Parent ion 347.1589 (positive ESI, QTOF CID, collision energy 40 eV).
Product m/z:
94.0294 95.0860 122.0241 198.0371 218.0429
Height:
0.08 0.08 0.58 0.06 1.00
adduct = [M+H]+
neutral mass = 346.1504
candidate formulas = C21H27ClS (-1.7 ppm), C16H21F3N2O3 (+3.5 ppm), C14H18N8O3 (+4.2 ppm), C10H24ClFN6O4 (-4.4 ppm); 65 CHNOPSFCl formulas within 10 ppm
formula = C16H21F3N2O3
groups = amide, alcohol, pyridine, trifluoromethyl
smiles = C1(CO)(CNC(=O)c2cccnc2OC(C)C(F)(F)F)CCCC1
